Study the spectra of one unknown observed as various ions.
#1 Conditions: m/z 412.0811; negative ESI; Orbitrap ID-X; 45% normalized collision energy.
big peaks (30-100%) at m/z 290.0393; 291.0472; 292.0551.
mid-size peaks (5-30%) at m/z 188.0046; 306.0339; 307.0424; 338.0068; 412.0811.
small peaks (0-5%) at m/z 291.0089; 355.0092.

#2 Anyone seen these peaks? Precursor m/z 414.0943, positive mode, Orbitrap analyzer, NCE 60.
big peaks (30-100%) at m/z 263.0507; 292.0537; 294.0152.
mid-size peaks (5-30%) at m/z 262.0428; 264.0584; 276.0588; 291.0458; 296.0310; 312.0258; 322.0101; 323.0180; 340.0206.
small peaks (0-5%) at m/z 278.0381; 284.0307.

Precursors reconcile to 413.0884 from 412.0811 as [M-H]-; 413.0870 from 414.0943 as [M+H]+.
Formula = C20H19N3O3S2
Fragments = from the [M-H]- precursor, 355.0092 C16H9N3O3S2-; 338.0068 C16H8N3O2S2-; 292.0551 C16H10N3OS-; 290.0393 C16H8N3OS-
Smiles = CC(C)(C)S(=O)(=O)c1cc2c(Nc3ccc4scnc4c3)ccnc2cc1O
